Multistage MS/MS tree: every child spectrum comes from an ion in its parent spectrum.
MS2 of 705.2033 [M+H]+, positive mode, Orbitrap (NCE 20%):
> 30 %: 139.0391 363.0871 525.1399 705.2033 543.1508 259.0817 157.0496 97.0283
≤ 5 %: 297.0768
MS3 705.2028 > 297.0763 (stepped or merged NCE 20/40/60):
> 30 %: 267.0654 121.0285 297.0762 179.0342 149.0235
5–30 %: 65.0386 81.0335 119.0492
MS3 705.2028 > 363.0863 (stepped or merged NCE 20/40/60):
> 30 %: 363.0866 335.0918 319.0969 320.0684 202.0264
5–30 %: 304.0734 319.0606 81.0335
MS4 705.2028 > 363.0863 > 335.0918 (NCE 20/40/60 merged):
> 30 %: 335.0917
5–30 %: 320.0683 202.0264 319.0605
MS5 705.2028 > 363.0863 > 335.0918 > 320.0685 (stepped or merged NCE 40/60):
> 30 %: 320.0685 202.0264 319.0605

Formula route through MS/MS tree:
C33H37O17+ -(C16H24O12)-> C17H13O5+
C33H37O17+ -(C12H22O11)-> C21H15O6+ -(CO)-> C20H15O5+ -(CH3)-> C19H12O5+
- Which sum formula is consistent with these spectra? C33H36O17
- Likely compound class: Phenylpropanoids and polyketides > Flavonoids > Flavonoid glycosides
- What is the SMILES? COc1c(C2OCC(OC(C)=O)C(OC(C)=O)C2OC(C)=O)c(O)cc2oc(-c3ccc(OC4OC(CO)C(O)C(O)C4O)cc3)cc(=O)c12
